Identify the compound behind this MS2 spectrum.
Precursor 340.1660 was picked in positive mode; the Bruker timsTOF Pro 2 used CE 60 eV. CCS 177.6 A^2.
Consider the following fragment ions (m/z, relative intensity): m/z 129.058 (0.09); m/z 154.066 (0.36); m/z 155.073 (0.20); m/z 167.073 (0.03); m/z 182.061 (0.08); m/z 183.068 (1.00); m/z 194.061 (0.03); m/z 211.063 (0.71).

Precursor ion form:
[M+H]+
Exact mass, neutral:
339.1583
Determine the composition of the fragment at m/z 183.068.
C12H9NO+
Which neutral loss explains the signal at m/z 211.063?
C6H13N2O
Anyone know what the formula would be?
C19H21N3O3
Structure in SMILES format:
COc1ccccc1Nc1ccccc1C(=O)N1CCC(C(N)=O)C1
What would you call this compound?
1-{2-[(2-methoxyphenyl)amino]benzoyl}pyrrolidine-3-carboxamide
